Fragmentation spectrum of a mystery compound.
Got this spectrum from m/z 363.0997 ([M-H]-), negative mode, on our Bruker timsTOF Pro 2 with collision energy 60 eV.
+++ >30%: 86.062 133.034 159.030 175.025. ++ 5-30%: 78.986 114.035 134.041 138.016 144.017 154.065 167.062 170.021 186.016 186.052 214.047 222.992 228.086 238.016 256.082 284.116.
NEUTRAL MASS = 364.1068
FORMULA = C15H19F3N2O3S
GROUPS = amide; sulfone; aniline nitrogen; benzene ring; pyrrolidine; trifluoromethyl
SMILES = CCC(=O)N1CCC(Nc2ccc(S(C)(=O)=O)cc2C(F)(F)F)C1
